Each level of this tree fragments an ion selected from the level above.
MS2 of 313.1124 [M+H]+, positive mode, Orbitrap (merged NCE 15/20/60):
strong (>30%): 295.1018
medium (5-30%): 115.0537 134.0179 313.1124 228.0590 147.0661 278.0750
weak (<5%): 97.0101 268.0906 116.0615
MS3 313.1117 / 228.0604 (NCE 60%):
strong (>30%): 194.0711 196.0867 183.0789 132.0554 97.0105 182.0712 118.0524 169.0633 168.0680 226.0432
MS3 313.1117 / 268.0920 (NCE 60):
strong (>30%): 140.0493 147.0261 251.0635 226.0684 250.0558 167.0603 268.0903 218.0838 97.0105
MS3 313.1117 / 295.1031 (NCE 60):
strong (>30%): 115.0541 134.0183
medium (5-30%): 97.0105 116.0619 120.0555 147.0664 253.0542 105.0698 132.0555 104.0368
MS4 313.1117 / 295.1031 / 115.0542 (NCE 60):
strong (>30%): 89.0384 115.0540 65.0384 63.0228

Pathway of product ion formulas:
C16H17N4OS+, minus CH3NO gives C15H14N3S+
C16H17N4OS+, minus H2O gives C16H15N4S+
Formula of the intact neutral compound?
C16H16N4OS
Molecular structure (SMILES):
OC(CNc1ncnc2ncccc12)(c1cccs1)C1CC1
